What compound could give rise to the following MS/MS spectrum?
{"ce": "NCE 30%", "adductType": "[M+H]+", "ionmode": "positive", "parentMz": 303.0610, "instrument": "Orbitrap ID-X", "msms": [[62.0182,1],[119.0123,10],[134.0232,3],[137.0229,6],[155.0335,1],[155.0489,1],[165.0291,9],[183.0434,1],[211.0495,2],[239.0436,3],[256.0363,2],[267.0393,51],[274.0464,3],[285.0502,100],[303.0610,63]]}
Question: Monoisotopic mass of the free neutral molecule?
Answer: 302.0539
Question: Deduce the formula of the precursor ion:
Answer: C14H11N2O6+
Question: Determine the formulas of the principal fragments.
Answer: 285.0502 C14H9N2O5+; 267.0393 C14H7N2O4+; 165.0291 C7H5N2O3+; 137.0229 C7H5O3+; 134.0232 C7H4NO2+; 119.0123 C7H3O2+
Question: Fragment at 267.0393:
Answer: C14H7N2O4+
Question: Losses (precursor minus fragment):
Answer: H2O (water) to 285.0502, H4O2 (two waters) to 267.0393
Question: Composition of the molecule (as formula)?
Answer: C14H10N2O6
Question: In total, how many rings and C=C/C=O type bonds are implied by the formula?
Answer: 11
Question: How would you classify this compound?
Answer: Azobenzenes
Question: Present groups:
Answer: carboxylic acid; phenol; benzene ring
Question: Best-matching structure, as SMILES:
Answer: O=C(O)c1cc(N=Nc2ccc(O)c(C(=O)O)c2)ccc1O
Question: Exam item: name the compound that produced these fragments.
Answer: Olsalazine
